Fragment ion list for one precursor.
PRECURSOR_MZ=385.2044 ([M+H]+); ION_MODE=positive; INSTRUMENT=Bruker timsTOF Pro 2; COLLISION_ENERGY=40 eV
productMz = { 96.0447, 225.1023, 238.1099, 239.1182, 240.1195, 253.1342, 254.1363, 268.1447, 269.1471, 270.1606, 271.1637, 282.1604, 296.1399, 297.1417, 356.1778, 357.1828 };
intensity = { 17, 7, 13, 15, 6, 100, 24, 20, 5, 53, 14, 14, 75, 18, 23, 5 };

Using [M+H]+, the arithmetic 385.2044 - 1.0073 gives 384.1971 Da for M.
Formula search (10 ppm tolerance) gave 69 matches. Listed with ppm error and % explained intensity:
C16H28F4N4S +0.1 ppm, 94%
C14H25FN10S +0.7 ppm, 97%
C13H27ClF2N8O +1.8 ppm, 95%
C21H25FN4O2 +2.5 ppm, 100%
C11H23F3N10O2 +3.6 ppm, 95%
The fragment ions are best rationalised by C21H25FN4O2 (delta +2.5 ppm, RDBE 11).
Reading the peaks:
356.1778 C20H23FN3O2+, loss of CH3N
296.1399 C17H18N3O2+, loss of C4H8FN
270.1606 C16H20N3O+, loss of C5H6FNO
268.1447 C16H18N3O+, loss of C5H8FNO
96.0447 C5H6NO+, loss of C16H20FN3O
Proposed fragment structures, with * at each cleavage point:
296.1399 *C(=O)N1CCC(c2nccc(-c3ccc(OC)cc3)n2)CC1
270.1606 *N1CCC(c2nccc(-c3ccc(OC)cc3)n2)CC1
268.1447 *N1CCC(c2nccc(-c3ccc(OC)cc3)n2)CC1
96.0447 *C(=O)C1(*)CCNC1
Final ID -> COc1ccc(-c2ccnc(C3CCN(C(=O)C4(F)CCNC4)CC3)n2)cc1 | C21H25FN4O2
